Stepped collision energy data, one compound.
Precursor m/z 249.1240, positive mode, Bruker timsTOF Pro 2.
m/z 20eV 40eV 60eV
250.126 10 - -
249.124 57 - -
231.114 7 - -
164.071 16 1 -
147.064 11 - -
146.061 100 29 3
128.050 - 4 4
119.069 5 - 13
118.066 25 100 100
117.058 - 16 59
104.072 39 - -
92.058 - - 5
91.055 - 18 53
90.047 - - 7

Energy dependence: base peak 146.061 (C9H8NO+) at low CE -> 118.066 (C8H8N+) at high CE.
Adduct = [M+H]+
Fragments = 146.061 C9H8NO+; 118.066 C8H8N+; 117.058 C8H7N+; 104.072 C4H10NO2+; 91.055 C7H7+
Formula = C13H16N2O3
Smiles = CN(CCC(=O)O)C(=O)C1CC1c1cccnc1
Name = 3-{N-methyl-1-[2-(pyridin-3-yl)cyclopropyl]formamido}propanoic acid
